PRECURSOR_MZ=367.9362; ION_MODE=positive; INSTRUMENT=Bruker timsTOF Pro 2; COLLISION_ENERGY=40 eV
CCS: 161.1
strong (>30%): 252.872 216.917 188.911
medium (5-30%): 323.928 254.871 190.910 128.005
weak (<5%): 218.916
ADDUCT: [M+H]+
FORMULA: C11H11BrClNO4S
GROUPS: carboxylic acid, sulfonamide, benzene ring, pyrrolidine, aryl chloride, aryl bromide
SMILES: O=C(O)C1CCCN1S(=O)(=O)c1cccc(Br)c1Cl
NAME: 1-(3-bromo-2-chlorobenzenesulfonyl)pyrrolidine-2-carboxylic acid
